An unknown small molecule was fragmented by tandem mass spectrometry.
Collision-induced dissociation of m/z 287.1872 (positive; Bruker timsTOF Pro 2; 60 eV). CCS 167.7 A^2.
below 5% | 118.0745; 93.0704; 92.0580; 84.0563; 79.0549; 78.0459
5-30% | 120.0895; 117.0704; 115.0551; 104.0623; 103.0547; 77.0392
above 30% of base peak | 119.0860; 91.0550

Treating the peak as [M+H]+ leaves a neutral of 287.1872 - 1.0073 = 286.1799 Da.
Formula: C16H22N4O, +2.0 ppm, RDBE 8 (one of 11 candidates at 10 ppm).
Annotated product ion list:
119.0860 C9H11+, loss of C7H12N4O
117.0704 C9H9+, loss of C7H14N4O
115.0551 C9H7+, loss of C7H16N4O
104.0623 C8H8+, loss of C8H15N4O
103.0547 C8H7+, loss of C8H16N4O
91.0550 C7H7+, loss of C9H16N4O; benzyl/tropylium
77.0392 C6H5+, loss of C10H18N4O; phenyl
Substructure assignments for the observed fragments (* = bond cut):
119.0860 *Cc1cccc(C)c1C
117.0704 *Cc1cccc(C)c1C
104.0623 *c1cccc(C)c1C
103.0547 *c1cccc(C)c1C
So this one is 4-[(2,3-dimethylphenyl)methyl]-3-(1-methyl-1H-1,2,4-triazol-5-yl)morpholine, C16H22N4O, with SMILES Cc1cccc(CN2CCOCC2c2ncnn2C)c1C.
Stereochemistry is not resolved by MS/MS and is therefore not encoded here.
